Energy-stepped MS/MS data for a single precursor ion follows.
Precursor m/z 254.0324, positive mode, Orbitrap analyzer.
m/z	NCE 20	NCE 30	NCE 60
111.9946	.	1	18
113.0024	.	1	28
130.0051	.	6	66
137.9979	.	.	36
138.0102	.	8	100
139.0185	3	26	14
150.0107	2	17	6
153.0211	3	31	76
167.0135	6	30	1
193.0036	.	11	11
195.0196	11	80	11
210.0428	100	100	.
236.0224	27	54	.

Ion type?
[M+H]+
Fragment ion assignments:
236.0224 C10H7ClN3O2+; 210.0428 C9H9ClN3O+; 193.0036 C8H4ClN3O+; 111.9946 C5H3ClN+
Top-ranked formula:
C10H8ClN3O3
Best-matching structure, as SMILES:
COc1cc(C(=O)O)n(-c2ncccc2Cl)n1
So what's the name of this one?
1-(3-chloropyridin-2-yl)-3-methoxy-1H-pyrazole-5-carboxylic acid
